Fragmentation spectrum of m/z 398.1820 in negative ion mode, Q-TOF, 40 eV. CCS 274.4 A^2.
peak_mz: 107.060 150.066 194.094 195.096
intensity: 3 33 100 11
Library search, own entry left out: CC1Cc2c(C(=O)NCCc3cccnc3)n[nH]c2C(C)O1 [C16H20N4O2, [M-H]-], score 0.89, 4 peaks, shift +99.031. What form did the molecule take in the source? [M+HCOO]-. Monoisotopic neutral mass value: 353.1852. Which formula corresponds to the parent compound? C19H23N5O2. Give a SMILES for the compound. CC1Cc2c(C(=O)NCCc3nc4ccccc4n3C)n[nH]c2C(C)O1.
